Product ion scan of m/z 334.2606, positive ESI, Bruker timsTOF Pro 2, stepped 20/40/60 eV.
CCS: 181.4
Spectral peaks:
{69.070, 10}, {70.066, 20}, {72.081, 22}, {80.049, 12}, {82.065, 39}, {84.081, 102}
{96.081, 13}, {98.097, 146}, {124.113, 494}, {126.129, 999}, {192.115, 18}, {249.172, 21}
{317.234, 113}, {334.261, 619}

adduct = [M+H]+
precursor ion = C18H32N5O+
fragments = 126.129 C8H16N+; 124.113 C8H14N+; 98.097 C6H12N+
formula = C18H31N5O
smiles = C1(=O)CCC(NC2CCN(CCC)CC2)C(c2cnn(CC)c2)N1
